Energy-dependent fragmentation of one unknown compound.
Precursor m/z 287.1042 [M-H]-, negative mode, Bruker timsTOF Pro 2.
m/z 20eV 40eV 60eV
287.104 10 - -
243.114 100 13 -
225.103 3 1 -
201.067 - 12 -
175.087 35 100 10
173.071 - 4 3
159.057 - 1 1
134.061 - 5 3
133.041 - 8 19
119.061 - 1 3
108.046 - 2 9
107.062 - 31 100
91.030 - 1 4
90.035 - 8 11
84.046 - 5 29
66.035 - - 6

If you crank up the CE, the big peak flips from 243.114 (C14H15N2O2-) to 107.062 (C6H7N2-).
1. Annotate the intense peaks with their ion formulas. 243.114 C14H15N2O2-; 201.067 C11H9N2O2-; 175.087 C10H11N2O-; 133.041 C7H5N2O-; 107.062 C6H7N2-; 90.035 C6H4N-; 84.046 C4H6NO-
2. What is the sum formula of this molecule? C15H16N2O4
3. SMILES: O=C(Nc1cccc(NC(=O)C2(C(=O)O)CC2)c1)C1CC1
